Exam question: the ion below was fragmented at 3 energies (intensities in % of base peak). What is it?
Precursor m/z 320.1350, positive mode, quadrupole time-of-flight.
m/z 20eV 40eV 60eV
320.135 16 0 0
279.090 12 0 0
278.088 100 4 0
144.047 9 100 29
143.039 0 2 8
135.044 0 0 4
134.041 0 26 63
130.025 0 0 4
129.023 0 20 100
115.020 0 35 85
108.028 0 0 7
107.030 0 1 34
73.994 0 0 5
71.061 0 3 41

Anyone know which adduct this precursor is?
[M+H]+
Major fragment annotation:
278.088 C12H13FN5S+, 144.047 C4H8N4S+, 134.041 C8H5FN+, 107.030 C7H4F+
Top-ranked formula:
C15H18FN5S
SMILES:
CC(C)n1c(SCc2cc(C#N)ccc2F)nnc1N(C)C
